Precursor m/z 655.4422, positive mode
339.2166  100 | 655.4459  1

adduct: [2M+Na]+
formula: C18H28N4O
precursor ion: C36H56N8NaO2+
instrument: Bruker timsTOF Pro 2
collision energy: 20 eV
ccs: 281.7
